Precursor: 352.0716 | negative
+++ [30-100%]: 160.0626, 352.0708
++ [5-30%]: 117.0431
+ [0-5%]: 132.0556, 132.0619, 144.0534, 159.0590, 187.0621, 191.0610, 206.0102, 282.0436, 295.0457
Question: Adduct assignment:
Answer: [M-H]-
Question: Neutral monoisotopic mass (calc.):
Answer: 353.0792
Question: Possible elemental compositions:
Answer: C16H12ClN7O (-0.9 ppm), C10H21F2NO6S2 (+2.9 ppm), C9H18ClF2N3O7 (-3.6 ppm); 110 CHNOPSFCl formulas within 10 ppm
Question: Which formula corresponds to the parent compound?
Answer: C16H12ClN7O
Question: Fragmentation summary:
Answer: 160.0626 C7H6N5-
Question: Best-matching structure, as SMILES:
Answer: Clc1ccc(-c2noc(Cn3nnnc3Cc3ccccn3)n2)cc1
Question: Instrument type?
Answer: Bruker timsTOF Pro 2
Question: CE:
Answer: 20 eV
Question: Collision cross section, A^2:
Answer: 188.6
